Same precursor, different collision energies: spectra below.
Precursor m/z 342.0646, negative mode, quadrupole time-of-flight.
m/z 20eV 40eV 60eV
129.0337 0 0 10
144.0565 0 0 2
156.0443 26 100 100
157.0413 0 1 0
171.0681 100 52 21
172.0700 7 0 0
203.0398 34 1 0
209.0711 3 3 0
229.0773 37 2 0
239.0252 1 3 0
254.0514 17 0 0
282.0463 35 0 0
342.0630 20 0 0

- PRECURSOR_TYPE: [M-H]-
- Formula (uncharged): C13H12F3N5OS
- Give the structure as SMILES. Cn1c2ccccc2n2c(SCC(=O)NCC(F)(F)F)nnc12
